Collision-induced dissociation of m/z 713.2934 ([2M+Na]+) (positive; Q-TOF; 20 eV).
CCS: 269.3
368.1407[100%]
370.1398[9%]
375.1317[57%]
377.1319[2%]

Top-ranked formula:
C18H23N3O2S
RDB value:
9
